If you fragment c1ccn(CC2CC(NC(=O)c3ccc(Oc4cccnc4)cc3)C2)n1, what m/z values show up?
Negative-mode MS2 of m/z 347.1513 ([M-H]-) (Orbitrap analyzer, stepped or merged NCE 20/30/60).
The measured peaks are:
BEGIN PEAKS
[239.0825, 100]
[347.1515, 86]
[94.0293, 86]
[170.0606, 25]
[67.0296, 7]
[212.0714, 6]
[311.1072, 4]
END PEAKS
